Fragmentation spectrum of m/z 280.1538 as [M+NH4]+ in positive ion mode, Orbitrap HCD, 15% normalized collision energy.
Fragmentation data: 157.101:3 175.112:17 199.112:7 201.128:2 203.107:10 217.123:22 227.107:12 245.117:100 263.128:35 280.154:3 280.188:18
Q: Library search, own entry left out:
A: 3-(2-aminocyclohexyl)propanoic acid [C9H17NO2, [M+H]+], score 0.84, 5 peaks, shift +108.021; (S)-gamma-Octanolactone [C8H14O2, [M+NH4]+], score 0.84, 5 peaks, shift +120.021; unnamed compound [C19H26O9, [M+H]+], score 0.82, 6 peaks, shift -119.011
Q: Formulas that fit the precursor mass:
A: C10H19ClN4O2 (+1.2 ppm), C15H18O4 (-2.0 ppm), C8H18N6O2S (-4.7 ppm), C6H17F3N6S (+4.7 ppm); 9 CHNOPSFCl formulas within 5 ppm
Q: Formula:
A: C15H18O4
Q: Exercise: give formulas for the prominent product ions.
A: 263.128 C15H19O4+; 245.117 C15H17O3+; 227.107 C15H15O2+; 217.123 C14H17O2+; 203.107 C13H15O2+; 199.112 C14H15O+; 175.112 C12H15O+; 157.101 C12H13+
Q: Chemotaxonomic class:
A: Terpene lactones
Q: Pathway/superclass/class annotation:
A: Terpenoids / Sesquiterpenoids / Guaiane sesquiterpenoids
Q: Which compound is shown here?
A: Psilostachyin B
Q: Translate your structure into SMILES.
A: C=C1C(=O)OC2C1CCC(C)=C1CCC(=O)OC12C
